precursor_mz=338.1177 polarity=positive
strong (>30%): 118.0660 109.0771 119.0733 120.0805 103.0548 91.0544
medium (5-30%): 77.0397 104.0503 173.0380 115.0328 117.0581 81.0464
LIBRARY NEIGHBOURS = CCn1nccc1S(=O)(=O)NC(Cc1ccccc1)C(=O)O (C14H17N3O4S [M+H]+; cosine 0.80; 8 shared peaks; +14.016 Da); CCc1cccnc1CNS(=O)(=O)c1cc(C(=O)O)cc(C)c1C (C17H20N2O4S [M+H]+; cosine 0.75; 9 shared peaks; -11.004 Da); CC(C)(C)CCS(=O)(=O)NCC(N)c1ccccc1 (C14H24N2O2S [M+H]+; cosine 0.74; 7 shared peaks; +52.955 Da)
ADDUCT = [M+H]+
FORMULA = C15H19N3O4S
FRAGMENTS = 120.0805 C8H10N+, 119.0733 C8H9N+, 118.0660 C8H8N+, 109.0771 C6H9N2+, 103.0548 C8H7+
DIAGNOSTIC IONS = 120.0805 = phenylalanine immonium, 91.0544 = benzyl/tropylium, 77.0397 = phenyl
SMILES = CCn1cc(S(=O)(=O)NC(Cc2ccccc2)C(=O)O)nc1C
INSTRUMENT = Bruker timsTOF Pro 2
COLLISION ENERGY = 60 eV
CCS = 177.5
